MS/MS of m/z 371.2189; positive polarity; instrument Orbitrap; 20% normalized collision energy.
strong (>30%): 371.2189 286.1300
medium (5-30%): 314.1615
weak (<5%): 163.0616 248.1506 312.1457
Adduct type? [M+H]+. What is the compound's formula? C19H26N6O2. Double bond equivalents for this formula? 10. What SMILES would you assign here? n1c(N2CCN(C(C)C)CC2)ncc(C(=O)Nc2ccc(OC)cc2)c1N.
